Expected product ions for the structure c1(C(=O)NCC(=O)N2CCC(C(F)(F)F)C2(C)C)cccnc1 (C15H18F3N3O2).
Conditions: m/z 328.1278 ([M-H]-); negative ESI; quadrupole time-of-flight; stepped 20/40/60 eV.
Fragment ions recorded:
106.066;3%
117.046;35%
126.073;9%
133.040;6%
161.036;66%
268.109;11%
308.122;13%
328.128;100%
Collision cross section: 173.6
